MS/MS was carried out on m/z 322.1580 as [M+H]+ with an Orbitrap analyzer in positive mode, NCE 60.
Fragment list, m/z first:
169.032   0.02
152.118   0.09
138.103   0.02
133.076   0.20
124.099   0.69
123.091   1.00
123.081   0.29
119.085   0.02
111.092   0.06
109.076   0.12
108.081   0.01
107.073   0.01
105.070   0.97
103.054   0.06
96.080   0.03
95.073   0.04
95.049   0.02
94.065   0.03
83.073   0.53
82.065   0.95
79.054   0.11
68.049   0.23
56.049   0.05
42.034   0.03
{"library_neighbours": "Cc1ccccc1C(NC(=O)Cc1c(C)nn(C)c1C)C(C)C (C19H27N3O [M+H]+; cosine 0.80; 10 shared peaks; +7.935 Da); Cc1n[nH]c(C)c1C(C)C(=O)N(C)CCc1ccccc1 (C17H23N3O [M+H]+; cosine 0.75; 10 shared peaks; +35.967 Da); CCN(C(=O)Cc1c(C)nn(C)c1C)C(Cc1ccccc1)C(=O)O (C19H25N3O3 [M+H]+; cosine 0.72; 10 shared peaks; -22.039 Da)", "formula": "C16H23N3O2S", "precursor_ion": "C16H24N3O2S+", "smiles": "Cc1ccc(C)c(S(=O)(=O)N(C)Cc2c(C)nn(C)c2C)c1", "name": "N,2,5-trimethyl-N-[(1,3,5-trimethyl-1H-pyrazol-4-yl)methyl]benzenesulfonamide"}
